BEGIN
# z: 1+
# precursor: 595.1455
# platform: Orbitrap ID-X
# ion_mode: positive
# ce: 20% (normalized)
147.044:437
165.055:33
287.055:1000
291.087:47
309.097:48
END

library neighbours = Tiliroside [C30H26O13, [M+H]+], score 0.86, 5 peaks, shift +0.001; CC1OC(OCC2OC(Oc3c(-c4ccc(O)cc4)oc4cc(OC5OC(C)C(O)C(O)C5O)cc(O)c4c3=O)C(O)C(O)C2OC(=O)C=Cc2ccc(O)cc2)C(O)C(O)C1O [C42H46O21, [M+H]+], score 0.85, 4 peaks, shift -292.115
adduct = [M+H]+
formula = C30H26O13
class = Phenylpropanoids and polyketides > Flavonoids > Flavonoid glycosides
smiles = O=C(C=Cc1ccc(O)cc1)OCC1OC(Oc2ccc3c(=O)cc(-c4ccc(O)c(O)c4)oc3c2O)C(O)C(O)C1O
